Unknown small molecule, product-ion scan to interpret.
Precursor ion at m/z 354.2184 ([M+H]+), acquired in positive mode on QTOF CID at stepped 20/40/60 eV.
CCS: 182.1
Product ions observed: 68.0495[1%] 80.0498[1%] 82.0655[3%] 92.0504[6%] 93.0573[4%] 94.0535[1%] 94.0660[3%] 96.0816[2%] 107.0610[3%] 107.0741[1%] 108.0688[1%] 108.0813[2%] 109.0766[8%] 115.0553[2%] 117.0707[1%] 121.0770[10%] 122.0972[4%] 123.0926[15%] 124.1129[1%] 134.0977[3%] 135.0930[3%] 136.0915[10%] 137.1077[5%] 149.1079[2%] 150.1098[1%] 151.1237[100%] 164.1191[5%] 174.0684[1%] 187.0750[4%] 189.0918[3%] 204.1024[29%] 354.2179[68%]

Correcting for [M+H]+, the parent compound comes out at 354.2184 - 1.0073 = 353.2111 Da.
formula_candidates=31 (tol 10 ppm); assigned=C21H27N3O2; error=+2.3 ppm; rdbe=10
Key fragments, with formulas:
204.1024 C12H14NO2+, loss of C9H14N2
151.1237 C9H15N2+, loss of C12H13NO2
137.1077 C8H13N2+, loss of C13H15NO2
123.0926 C7H11N2+, loss of C14H17NO2
121.0770 C7H9N2+, loss of C14H19NO2
109.0766 C6H9N2+, loss of C15H19NO2
92.0504 C6H6N+, loss of C15H22N2O2
Structural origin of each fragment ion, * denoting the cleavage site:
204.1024 *NC(c1ccc2c(c1)OCCO2)C1CC1
151.1237 *Cc1ccc(N(C)CC)nc1
137.1077 *c1ccc(N(C)CC)nc1
92.0504 *Cc1ccc(*)nc1
Identified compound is 5-({[cyclopropyl(2,3-dihydro-1,4-benzodioxin-6-yl)methyl]amino}methyl)-N-ethyl-N-methylpyridin-2-amine; C21H27N3O2; CCN(C)c1ccc(CNC(c2ccc3c(c2)OCCO3)C2CC2)cn1
